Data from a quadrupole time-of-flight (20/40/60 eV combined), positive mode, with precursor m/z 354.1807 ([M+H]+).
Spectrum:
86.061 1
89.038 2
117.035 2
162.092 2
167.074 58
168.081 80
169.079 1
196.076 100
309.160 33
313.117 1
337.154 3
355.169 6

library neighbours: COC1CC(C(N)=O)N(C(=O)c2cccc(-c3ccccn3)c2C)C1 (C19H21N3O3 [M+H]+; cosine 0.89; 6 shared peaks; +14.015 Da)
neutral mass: 353.1739
formula: C20H23N3O3
rdbe: 11
name: 2-(methoxymethyl)-1-[3-(phenylamino)benzoyl]pyrrolidine-2-carboxamide
smiles: COCC1(C(N)=O)CCCN1C(=O)c1cccc(Nc2ccccc2)c1
